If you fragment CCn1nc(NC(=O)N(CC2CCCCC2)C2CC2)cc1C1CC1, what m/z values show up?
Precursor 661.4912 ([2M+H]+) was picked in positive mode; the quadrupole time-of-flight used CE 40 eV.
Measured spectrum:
<peaks>
154.159;0.110
155.166;0.039
178.097;0.380
331.250;1.000
</peaks>
Ion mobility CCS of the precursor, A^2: 274.1
